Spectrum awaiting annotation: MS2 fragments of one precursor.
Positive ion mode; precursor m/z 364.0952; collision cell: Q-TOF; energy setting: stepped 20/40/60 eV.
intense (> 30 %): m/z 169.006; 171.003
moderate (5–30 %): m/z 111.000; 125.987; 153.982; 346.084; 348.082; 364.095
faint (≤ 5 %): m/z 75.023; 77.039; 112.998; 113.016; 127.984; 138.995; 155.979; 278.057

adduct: [M+H]+
formula: C18H18ClNO5
name: 4-[4-(2-chloro-6-methoxybenzamido)phenoxy]butanoic acid
smiles: C(CCC(=O)O)Oc1ccc(NC(=O)c2c(Cl)cccc2OC)cc1
